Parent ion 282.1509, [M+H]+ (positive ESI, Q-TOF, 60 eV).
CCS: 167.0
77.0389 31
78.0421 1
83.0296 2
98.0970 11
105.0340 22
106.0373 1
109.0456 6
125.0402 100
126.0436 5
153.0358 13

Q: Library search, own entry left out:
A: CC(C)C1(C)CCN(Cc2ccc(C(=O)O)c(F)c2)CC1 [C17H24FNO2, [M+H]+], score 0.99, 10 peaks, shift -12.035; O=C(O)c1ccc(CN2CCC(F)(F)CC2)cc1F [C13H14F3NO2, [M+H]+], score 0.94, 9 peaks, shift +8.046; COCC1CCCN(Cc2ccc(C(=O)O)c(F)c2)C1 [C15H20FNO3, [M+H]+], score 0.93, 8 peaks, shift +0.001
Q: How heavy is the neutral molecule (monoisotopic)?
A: 281.1427
Q: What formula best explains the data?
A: C15H20FNO3
Q: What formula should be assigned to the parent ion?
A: C15H21FNO3+
Q: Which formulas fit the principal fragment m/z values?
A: 153.0358 C8H6FO2+; 125.0402 C7H6FO+; 105.0340 C7H5O+; 98.0970 C6H12N+; 77.0389 C6H5+
Q: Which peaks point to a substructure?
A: 109.0456 = fluorobenzyl, 105.0340 = benzoyl, 77.0389 = phenyl
Q: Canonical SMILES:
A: O=C(O)c1ccc(CN2CCCCCC2CO)cc1F
Q: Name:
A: 2-fluoro-4-{[2-(hydroxymethyl)azepan-1-yl]methyl}benzoic acid
